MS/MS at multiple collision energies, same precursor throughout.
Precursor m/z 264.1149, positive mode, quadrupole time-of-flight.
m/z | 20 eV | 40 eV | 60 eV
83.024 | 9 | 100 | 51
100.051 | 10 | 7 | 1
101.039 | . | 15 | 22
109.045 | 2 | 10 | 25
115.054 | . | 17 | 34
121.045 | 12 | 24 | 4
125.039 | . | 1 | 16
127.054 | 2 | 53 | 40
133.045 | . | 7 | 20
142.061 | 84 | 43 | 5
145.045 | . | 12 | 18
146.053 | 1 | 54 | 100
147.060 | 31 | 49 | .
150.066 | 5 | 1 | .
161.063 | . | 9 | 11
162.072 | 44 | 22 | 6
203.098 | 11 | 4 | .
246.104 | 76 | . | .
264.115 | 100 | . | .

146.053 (C10H7F+) becomes the base peak at high energy, while 264.115 (C13H15FN3O2+) holds that role at low energy.
By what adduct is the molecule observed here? [M+H]+
Label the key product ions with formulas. 246.104 C13H13FN3O+; 162.072 C10H9FN+; 161.063 C10H8FN+; 147.060 C10H8F+; 146.053 C10H7F+; 145.045 C10H6F+; 142.061 C5H8N3O2+; 133.045 C9H6F+
What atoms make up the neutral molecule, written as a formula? C13H14FN3O2
SMILES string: Cc1nnc(N2CC(O)CC2c2ccc(F)cc2)o1
Which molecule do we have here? 5-(4-fluorophenyl)-1-(5-methyl-1,3,4-oxadiazol-2-yl)pyrrolidin-3-ol
